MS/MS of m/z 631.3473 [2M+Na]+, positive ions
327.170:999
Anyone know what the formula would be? C17H24N2O3
MS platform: Bruker timsTOF Pro 2
Which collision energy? 20 eV
CCS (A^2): 261.3
